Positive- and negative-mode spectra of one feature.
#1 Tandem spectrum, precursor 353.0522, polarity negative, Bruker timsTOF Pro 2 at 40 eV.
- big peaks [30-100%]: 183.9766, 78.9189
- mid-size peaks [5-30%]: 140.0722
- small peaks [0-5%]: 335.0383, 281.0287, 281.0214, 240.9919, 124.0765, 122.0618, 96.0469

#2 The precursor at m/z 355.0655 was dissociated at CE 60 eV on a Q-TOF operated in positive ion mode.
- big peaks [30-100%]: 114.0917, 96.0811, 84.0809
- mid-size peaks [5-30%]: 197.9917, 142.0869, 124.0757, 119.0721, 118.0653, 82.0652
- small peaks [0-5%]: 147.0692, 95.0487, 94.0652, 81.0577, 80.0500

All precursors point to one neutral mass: 354.0595 from 353.0522 as [M-H]-; 354.0582 from 355.0655 as [M+H]+.
1. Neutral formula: C15H19BrN2O3
2. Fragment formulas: from the [M+H]+ precursor, 142.0869 C7H12NO2+; 118.0653 C8H8N+; 114.0917 C6H12NO+; 96.0811 C6H10N+; 84.0809 C5H10N+
3. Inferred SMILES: Cc1ccc(NC(=O)CN2CCCC2(C)C(=O)O)c(Br)c1
